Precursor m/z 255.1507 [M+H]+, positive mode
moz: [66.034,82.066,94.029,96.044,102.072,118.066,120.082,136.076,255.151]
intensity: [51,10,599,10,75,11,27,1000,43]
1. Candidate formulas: C13H19FN2O2 (+1.4 ppm), C10H20F2N2O3 (-3.1 ppm), C11H24FO3P (-5.1 ppm); 12 CHNOPSFCl formulas within 10 ppm
2. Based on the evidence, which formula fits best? C13H19FN2O2
3. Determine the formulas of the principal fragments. 136.076 C8H10NO+, 102.072 C5H9FN+, 94.029 C5H4NO+, 66.034 C4H4N+
4. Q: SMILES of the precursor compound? CC(C)n1cccc1C(=O)N1CC(F)CC1CO
5. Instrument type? Bruker timsTOF Pro 2
6. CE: 20/40/60 eV combined
7. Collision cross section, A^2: 155.4
